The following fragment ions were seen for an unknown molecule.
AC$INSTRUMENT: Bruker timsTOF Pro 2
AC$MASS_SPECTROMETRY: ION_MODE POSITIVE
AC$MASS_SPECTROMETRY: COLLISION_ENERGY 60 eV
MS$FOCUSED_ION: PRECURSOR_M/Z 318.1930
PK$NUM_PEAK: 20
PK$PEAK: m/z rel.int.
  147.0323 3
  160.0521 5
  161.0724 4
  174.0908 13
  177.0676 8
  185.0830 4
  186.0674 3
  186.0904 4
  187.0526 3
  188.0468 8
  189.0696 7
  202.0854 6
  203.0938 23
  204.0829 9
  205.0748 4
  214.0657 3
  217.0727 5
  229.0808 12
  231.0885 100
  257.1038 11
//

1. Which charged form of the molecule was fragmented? [M+H]+
2. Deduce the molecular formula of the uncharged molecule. C16H23N5O2
3. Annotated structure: CCN1CCN(c2nc(N)c3cc(OC)c(OC)cc3n2)CC1
4. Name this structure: 2-(4-ethylpiperazin-1-yl)-6,7-dimethoxyquinazolin-4-amine
